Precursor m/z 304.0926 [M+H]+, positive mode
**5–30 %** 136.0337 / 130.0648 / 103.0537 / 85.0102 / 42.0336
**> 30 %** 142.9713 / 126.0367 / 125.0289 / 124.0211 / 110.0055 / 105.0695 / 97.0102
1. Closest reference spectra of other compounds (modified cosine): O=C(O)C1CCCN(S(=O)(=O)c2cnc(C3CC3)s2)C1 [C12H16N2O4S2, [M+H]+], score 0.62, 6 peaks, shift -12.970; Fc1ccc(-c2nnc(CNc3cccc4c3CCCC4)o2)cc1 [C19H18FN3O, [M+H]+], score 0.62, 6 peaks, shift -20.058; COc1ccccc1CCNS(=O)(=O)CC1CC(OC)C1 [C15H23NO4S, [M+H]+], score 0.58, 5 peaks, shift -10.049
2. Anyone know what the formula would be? C15H17N3S2
3. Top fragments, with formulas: 126.0367 C6H8NS+, 125.0289 C6H7NS+, 124.0211 C6H6NS+, 110.0055 C5H4NS+, 105.0695 C8H9+
4. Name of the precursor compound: 1-(2-thienyl)ethanone N-(2-phenylethyl)thiosemicarbazone
5. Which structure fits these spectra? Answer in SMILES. CC(=NNC(=S)NCCc1ccccc1)c1cccs1
6. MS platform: Orbitrap ID-X
7. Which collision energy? NCE 60
